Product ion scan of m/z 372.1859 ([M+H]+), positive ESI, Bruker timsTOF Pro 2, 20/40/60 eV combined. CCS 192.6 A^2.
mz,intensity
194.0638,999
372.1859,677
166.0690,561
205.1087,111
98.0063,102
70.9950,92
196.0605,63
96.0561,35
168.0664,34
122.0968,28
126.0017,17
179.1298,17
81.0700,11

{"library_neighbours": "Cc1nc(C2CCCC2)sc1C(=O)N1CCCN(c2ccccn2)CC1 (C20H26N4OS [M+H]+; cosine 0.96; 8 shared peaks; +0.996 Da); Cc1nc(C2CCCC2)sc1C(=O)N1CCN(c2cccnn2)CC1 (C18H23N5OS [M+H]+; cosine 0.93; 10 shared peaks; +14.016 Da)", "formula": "C19H25N5OS", "groups": "amide, piperidine, thiazole", "smiles": "Cc1nc(C2CCCC2)sc1C(=O)N1CCC(Nc2cccnn2)CC1"}
